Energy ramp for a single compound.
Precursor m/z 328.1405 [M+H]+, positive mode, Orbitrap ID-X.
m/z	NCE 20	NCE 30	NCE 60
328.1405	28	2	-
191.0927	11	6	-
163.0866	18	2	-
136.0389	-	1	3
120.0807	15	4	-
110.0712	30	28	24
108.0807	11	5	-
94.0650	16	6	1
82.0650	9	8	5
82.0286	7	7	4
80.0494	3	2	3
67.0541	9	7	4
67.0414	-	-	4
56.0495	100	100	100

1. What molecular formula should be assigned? C16H17N5O3
2. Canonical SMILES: O=C(Nc1ccc2c(c1)OCO2)N1CC(n2cc(C3CC3)nn2)C1
